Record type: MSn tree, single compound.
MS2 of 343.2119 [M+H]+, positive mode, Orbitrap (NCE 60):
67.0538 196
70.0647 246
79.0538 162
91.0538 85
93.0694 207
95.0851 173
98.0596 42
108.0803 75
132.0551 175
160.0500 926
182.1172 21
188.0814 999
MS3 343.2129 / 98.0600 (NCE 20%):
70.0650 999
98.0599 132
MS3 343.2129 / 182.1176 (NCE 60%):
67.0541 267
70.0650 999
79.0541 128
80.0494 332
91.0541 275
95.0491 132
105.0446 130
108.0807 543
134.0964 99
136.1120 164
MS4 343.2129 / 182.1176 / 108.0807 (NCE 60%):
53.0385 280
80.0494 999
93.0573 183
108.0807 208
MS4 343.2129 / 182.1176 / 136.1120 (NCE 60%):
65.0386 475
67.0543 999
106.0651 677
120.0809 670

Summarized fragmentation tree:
C19H27N4O2+, minus C14H19N3O gives C5H8NO+
C19H27N4O2+, minus C9H11N3 gives C10H16NO2+, minus C3H6O2 gives C7H10N+
C19H27N4O2+, minus C9H11N3 gives C10H16NO2+, minus CH2O2 gives C9H14N+
Q: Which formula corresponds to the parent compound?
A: C19H26N4O2
Q: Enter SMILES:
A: CCn1ncc2ccc(NC(=O)N3CCCC3C3CCOCC3)cc21
